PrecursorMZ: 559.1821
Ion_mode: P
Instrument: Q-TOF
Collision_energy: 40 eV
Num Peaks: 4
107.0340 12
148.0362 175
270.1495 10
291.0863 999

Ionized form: [2M+Na]+
Calc. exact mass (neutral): 268.0960
Formula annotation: C14H12N4O2
Major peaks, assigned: 291.0863 C14H12N4NaO2+
Degrees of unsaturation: 11
